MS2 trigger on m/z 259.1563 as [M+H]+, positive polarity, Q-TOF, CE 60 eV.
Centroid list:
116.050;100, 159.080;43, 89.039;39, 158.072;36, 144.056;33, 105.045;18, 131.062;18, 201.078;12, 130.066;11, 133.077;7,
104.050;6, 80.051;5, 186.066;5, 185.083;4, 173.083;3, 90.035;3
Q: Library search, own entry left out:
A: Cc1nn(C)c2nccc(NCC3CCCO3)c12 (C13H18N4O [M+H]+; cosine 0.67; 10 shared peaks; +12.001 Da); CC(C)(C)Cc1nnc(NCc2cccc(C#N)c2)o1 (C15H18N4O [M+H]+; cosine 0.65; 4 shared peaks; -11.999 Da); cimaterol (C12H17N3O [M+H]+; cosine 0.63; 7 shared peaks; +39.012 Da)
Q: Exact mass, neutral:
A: 258.1481
Q: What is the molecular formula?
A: C14H18N4O
Q: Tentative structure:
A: CC(C)CNC(=O)c1cn(C)nc1-c1ccncc1
